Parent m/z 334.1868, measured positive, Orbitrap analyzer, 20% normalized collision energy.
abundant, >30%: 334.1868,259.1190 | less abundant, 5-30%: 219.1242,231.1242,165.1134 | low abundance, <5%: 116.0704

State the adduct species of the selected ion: [M+H]+
What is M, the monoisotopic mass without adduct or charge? 333.1801
Precursor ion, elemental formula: C16H24N5O3+
Q: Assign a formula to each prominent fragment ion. 259.1190 C13H15N4O2+; 231.1242 C12H15N4O+; 219.1242 C11H15N4O+
Label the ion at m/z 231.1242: C12H15N4O+
What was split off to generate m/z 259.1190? C3H9NO
Neutral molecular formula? C16H23N5O3
Number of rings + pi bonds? 8
Detected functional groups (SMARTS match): amide; methoxy; pyrazole; pyrimidine
Candidate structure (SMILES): CCc1cc(=O)n(CC(=O)NCCOC)c(-n2nc(C)cc2C)n1
